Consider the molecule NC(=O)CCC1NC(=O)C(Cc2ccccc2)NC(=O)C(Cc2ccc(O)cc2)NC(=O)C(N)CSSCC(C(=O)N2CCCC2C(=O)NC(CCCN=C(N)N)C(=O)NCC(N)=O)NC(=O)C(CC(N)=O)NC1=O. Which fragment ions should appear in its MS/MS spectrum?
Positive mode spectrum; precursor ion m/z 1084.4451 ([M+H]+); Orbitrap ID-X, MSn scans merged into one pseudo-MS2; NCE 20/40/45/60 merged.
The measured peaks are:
HIGH [30-100%]: 70.0649 [C4H8N+]	103.0541	120.0806 [C8H10N+]. MID [5-30%]: 84.0441	95.0491 [C6H7O+]	136.0757 [C8H10NO+]	214.1302	295.0570.
